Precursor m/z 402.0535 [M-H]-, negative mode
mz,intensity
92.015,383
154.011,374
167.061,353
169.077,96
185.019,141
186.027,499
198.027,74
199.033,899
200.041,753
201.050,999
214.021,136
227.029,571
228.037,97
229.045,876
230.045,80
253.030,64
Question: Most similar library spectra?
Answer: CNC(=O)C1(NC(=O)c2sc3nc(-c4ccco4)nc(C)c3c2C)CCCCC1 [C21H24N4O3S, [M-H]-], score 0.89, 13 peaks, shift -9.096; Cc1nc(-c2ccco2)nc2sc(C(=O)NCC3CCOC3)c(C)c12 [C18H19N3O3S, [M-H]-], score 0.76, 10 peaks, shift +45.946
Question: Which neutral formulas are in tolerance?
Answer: C18H15Cl2N5O2 (+1.2 ppm), C19H12F3N3O2S (+1.4 ppm), C13H15Cl2F4N5O (+4.5 ppm), C14H10F5N7S (-7.6 ppm), C12H14ClN7O7 (-8.8 ppm); 224 CHNOPSFCl formulas within 10 ppm
Question: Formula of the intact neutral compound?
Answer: C19H12F3N3O2S
Question: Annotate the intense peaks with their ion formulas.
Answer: 200.041 C11H8N2S-; 199.033 C11H7N2S-; 154.011 C7H2F2NO-
Question: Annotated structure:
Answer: Cc1nc(-c2ccco2)nc2sc(C(=O)Nc3ccc(F)c(F)c3F)c(C)c12
Question: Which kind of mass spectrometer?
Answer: Bruker timsTOF Pro 2
Question: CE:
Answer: 60 eV
Question: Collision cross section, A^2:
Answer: 191.5
